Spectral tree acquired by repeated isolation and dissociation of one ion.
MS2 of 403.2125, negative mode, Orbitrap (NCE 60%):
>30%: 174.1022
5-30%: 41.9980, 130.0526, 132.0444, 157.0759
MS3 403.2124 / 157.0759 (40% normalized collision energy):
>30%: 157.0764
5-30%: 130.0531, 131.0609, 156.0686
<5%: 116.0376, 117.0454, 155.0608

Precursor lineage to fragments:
C24H27N4O2-, minus C14H18N2O2 gives C10H9N2-
- How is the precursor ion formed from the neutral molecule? [M-H]-
- Formula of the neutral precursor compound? C24H28N4O2
- Compound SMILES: CC(C)CC(C(=O)NCCCc1nc2ccccc2[nH]1)N1Cc2ccccc2C1=O
- Compound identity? N-[3-(1H-benzimidazol-2-yl)propyl]-4-methyl-2-(1-oxo-1,3-dihydro-2H-isoindol-2-yl)pentanamide
